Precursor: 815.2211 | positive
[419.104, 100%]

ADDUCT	[2M+Na]+
NEUTRAL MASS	396.1144
FORMULA	C21H20N2O4S
RDBE	13
INSTRUMENT	Bruker timsTOF Pro 2
COLLISION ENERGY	20/40/60 eV combined
CCS	263.0
